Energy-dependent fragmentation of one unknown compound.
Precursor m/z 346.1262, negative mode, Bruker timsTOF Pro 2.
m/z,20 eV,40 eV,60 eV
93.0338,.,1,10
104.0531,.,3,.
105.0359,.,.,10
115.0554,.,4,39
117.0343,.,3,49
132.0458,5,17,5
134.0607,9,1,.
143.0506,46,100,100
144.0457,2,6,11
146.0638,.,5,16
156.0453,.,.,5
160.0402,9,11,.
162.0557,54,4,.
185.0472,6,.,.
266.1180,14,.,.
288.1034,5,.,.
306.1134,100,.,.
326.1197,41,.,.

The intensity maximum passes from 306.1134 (C19H16NO3-) at low energy to 143.0506 (C10H7O-) at high energy.
Adduct: [M-H]-
Fragments: 326.1197 C19H17FNO3-; 306.1134 C19H16NO3-; 266.1180 C17H16NO2-; 162.0557 C9H8NO2-; 160.0402 C9H6NO2-; 146.0638 C6H9FNO2-; 144.0457 C9H6NO-; 143.0506 C10H7O-
Formula: C19H19F2NO3
Smiles: O=C(NCc1cccc(CO)c1)C1Cc2ccccc2OC1C(F)F
